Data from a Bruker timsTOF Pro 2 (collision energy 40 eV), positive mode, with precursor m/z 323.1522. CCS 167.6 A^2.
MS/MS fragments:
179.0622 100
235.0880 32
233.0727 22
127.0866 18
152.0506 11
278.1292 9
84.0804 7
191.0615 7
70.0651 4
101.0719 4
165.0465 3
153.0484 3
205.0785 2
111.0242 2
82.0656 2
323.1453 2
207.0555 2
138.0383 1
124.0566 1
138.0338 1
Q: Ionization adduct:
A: [M+H]+
Q: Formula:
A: C15H19FN4O3
Q: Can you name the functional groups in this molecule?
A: amide, tertiary amine, aniline nitrogen, benzene ring, morpholine, aryl fluoride
Q: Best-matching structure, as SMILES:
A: CN(CC(N)=O)CC1CN(c2nc3cc(F)ccc3o2)CCO1
